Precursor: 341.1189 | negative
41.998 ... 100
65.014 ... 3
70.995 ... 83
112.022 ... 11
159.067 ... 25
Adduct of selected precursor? [M-H]-
Which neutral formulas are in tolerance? C16H18N6OS (-0.3 ppm), C17H24Cl2N2O (-1.1 ppm), C11H22N2O10 (-3.7 ppm), C10H20ClF5N4O (+4.7 ppm); 37 CHNOPSFCl formulas within 5 ppm
What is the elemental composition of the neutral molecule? C16H18N6OS
Key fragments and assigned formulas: 112.022 C5H6NS-; 41.998 CNO-
Any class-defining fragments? 41.998 = cyanate
Annotated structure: Cc1nc(C)c(C(=O)NCCNc2cc(-n3cccc3)ncn2)s1
Which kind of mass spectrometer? Orbitrap ID-X
Which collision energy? NCE 60%
